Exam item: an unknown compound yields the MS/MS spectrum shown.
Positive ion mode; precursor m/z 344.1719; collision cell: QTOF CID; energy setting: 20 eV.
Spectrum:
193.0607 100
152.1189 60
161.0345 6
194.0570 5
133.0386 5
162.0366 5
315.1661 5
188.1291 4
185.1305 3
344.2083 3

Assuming [M+H]+, what neutral mass results? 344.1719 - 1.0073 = 343.1646 Da.
Formula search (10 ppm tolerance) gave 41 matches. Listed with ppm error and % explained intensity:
C17H21N5O3 +0.5 ppm, 98%
C13H25F3N3O2P +2.8 ppm, 97%
C12H22ClN9O +3.0 ppm, 96%
C11H22N9O2P +3.5 ppm, 98%
C12H21F4N5O2 +4.3 ppm, 97%
Tie-break: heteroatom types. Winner C17H21N5O3 (+0.5 ppm, RDBE 10); runner-up C11H22N9O2P needs more element kinds.
Fragments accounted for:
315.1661 C16H21N5O2+, loss of CHO
194.0570 C8H8N3O3+, loss of C9H14N2
193.0607 C9H9N2O3+, loss of C8H13N3
161.0345 C8H5N2O2+, loss of C9H17N3O
152.1189 C8H14N3+, loss of C9H8N2O3
133.0386 C7H5N2O+, loss of C10H17N3O2
Substructure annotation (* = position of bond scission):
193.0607 *C(=O)Nc1cccc(CC(=O)OC)n1
161.0345 *C(=O)Cc1cccc(NC(*)=O)n1
152.1189 *N1CCC(c2c[nH]cn2)CC1
So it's c1nc(C2CCN(C(=O)Nc3cccc(CC(=O)OC)n3)CC2)c[nH]1, which fits C17H21N5O3.
